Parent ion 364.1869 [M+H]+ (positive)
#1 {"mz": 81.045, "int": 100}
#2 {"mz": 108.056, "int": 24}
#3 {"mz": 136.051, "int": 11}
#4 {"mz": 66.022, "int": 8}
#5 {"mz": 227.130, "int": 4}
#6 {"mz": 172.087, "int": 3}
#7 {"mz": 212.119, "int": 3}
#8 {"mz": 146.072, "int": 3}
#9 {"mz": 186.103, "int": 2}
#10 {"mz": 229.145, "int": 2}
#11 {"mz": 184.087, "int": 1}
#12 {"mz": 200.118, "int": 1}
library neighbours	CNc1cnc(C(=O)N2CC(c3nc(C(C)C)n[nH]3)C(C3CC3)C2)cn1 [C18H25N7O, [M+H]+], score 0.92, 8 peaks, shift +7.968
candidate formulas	C11H25N9O3S (-1.3 ppm), C19H21N7O (-3.1 ppm), C9H24F3N9OS (+5.4 ppm), C17H26N5O2P (-7.7 ppm), C15H29N3O5S (-8.7 ppm); 53 CHNOPSFCl formulas within 10 ppm
formula	C19H21N7O
smiles	CNc1cnc(C(=O)N2CCC(c3nc(-c4ccccc4)n[nH]3)CC2)cn1
instrument	Bruker timsTOF Pro 2
collision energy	60 eV
ccs	187.4
